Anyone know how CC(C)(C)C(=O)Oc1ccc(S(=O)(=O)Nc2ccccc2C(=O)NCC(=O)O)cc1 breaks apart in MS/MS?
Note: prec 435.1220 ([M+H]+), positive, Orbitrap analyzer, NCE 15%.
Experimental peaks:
{57.070, 0.32} [C4H9+];{120.044, 0.04} [C7H6NO+];{149.071, 0.03} [C8H9N2O+];{177.066, 0.38} [C9H9N2O2+];{194.069, 0.04} [C9H10N2O3+];{276.033, 0.08} [C13H10NO4S+];{360.090, 1.00} [C18H18NO5S+];{378.100, 0.02};{389.116, 0.03} [C19H21N2O5S+];{417.110, 0.03} [C20H21N2O6S+];{435.122, 0.08} [C20H23N2O7S+]
